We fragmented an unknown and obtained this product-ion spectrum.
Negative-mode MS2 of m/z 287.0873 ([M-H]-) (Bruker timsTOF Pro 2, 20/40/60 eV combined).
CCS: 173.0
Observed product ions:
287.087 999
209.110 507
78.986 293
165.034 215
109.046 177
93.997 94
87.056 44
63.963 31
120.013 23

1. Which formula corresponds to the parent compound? C12H17FN2O3S
2. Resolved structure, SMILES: CC(NS(C)(=O)=O)C(=O)NCCc1ccc(F)cc1
